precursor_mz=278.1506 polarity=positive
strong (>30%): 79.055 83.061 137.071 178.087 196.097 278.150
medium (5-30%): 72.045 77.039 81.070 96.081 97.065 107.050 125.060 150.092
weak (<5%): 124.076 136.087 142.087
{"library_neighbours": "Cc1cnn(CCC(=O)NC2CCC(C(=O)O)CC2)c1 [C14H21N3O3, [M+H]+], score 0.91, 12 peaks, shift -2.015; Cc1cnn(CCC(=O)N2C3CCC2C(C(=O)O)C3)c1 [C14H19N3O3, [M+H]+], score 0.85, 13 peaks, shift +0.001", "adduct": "[M+H]+", "candidate_formulas": "C11H20FN3O4 (-1.7 ppm), C14H19N3O3 (+2.5 ppm), C12H24NO4P (-3.5 ppm), C9H20ClN7O (+5.5 ppm), C8H20N7O2P (+6.2 ppm); 12 CHNOPSFCl formulas within 10 ppm", "formula": "C14H19N3O3", "fragments": "196.097 C10H14NO3+, 178.087 C10H12NO2+, 150.092 C9H12NO+, 137.071 C7H9N2O+, 83.061 C4H7N2+, 79.055 C6H7+, 77.039 C6H5+, 72.045 C3H6NO+", "smiles": "C(Cn1cc(C)cn1)C(=O)NC1CC(C(=O)O)C2CC12", "instrument": "Bruker timsTOF Pro 2", "collision_energy": "stepped 20/40/60 eV"}
